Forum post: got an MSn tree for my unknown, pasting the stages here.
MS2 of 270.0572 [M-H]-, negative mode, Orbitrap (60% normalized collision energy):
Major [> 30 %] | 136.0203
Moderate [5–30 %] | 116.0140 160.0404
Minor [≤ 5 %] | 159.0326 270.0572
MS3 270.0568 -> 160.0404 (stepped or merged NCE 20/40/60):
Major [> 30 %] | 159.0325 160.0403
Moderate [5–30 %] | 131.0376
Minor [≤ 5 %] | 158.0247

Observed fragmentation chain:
C15H9FNO3- -(C6H3FO)-> C9H6NO2-
1. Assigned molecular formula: C15H10FNO3
2. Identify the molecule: Prinaberel
3. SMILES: C=Cc1cc(O)cc2nc(-c3ccc(O)c(F)c3)oc12
